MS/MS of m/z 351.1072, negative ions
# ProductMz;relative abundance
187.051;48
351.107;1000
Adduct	[M-H]-
Neutral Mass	352.1147
Formula	C16H15F3N4O2
Smiles	Cc1nn(CC(F)(F)F)cc1C(=O)Nc1ccc2c(c1)C(=O)NCC2
Instrument	Orbitrap ID-X
Collision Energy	20% (normalized)
